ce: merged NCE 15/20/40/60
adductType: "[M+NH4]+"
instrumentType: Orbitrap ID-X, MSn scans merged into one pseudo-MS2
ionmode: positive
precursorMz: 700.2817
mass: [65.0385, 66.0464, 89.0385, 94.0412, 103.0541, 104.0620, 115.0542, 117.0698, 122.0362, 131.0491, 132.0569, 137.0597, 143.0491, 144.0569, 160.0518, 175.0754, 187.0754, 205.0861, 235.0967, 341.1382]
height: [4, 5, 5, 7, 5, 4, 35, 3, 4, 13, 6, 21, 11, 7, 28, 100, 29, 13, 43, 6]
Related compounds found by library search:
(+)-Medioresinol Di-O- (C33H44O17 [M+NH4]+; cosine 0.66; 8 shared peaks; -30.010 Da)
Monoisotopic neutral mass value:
682.2473
Identify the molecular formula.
C32H42O16
Assign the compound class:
Lignans, neolignans and related compounds > Lignan glycosides
NP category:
Shikimates and Phenylpropanoids / Lignans / Furofuranoid lignans
Substructure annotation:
alcohol, methoxy, glycoside, benzene ring
Name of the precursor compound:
Pinoresinol diglucoside
Can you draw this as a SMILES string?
COc1cc(C2OCC3C(c4ccc(OC5OC(CO)C(O)C(O)C5O)c(OC)c4)OCC23)ccc1OC1OC(CO)C(O)C(O)C1O
Known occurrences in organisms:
Eucommia ulmoides, Sedum sarmentosum, Eleutherococcus senticosus
